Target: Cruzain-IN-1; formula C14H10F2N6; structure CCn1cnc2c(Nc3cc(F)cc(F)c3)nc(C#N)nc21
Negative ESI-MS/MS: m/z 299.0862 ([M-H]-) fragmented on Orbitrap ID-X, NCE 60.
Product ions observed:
Ion m/z: 283.054 271.054 269.038 243.036 177.027 171.042 153.027 131.023
I: 16 12 100 39 13 22 52 12
ann: [C13H5F2N6-] [C12H5F2N6-] [C12H3F2N6-] [C11H3F2N5-] - [C7H3N6-] - -
